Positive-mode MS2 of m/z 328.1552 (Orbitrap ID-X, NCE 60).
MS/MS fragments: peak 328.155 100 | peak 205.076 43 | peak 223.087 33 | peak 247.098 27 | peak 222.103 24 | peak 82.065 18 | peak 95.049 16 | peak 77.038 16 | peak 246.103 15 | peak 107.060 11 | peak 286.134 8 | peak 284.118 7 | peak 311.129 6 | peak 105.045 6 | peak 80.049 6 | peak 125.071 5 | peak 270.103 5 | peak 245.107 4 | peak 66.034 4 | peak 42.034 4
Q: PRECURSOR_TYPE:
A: [M+H]+
Q: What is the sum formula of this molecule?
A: C20H17N5
Q: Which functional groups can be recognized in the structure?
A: aniline nitrogen, benzene ring, pyrimidine
Q: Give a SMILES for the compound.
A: Cc1cc(C)nc(Nc2nc(-c3ccccc3)c3ccccc3n2)n1
